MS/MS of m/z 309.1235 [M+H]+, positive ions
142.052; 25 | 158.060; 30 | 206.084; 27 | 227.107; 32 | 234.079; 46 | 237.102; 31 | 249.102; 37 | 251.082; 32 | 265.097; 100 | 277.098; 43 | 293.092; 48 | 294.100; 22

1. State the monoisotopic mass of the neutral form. 308.1161
2. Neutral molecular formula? C18H16N2O3
3. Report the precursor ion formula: C18H17N2O3+
4. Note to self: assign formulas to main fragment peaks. 293.092 C17H13N2O3+, 277.098 C17H13N2O2+, 265.097 C16H13N2O2+, 249.102 C16H13N2O+, 234.079 C15H10N2O+
5. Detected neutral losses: CH4O (methanol) to 277.098
6. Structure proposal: COc1ccc(-c2cncnc2-c2ccc(OC)cc2O)cc1
7. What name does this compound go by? 5-methoxy-2-[5-(4-methoxyphenyl)pyrimidin-4-yl]phenol
8. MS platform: Orbitrap ID-X
9. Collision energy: NCE 60%
